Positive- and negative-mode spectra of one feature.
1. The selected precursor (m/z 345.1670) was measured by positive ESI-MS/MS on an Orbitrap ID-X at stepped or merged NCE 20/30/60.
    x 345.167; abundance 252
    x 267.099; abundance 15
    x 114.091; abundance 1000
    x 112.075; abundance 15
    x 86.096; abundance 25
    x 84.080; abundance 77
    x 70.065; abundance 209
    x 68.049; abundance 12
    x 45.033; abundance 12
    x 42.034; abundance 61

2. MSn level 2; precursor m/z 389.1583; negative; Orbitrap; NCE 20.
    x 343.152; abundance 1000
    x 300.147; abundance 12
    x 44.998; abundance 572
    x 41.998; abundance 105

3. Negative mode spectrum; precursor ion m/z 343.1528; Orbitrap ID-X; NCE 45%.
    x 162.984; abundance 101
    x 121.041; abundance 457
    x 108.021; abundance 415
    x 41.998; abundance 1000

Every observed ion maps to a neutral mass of 344.1597 from 345.1670 as [M+H]+, 344.1601 from 389.1583 as [M+HCOO]-, 344.1601 from 343.1528 as [M-H]-.
Top-ranked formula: C16H20N6O3. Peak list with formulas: from the [M+HCOO]- precursor, 343.152 C16H19N6O3-, 41.998 CNO-. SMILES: NC(=O)c1ccc(C(=O)Nc2cnn(CCN3CCOCC3)c2)nc1.
